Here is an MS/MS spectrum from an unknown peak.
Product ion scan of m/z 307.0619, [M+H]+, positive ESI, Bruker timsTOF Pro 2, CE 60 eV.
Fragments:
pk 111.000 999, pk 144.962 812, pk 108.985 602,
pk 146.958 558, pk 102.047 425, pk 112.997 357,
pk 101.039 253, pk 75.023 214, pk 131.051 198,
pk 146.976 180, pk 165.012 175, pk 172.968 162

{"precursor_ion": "C12H17Cl2N2O3+", "formula": "C12H16Cl2N2O3", "groups": "alcohol; urea; benzene ring; aryl chloride", "smiles": "C(NC(=O)NCC)C(O)COc1cccc(Cl)c1Cl"}
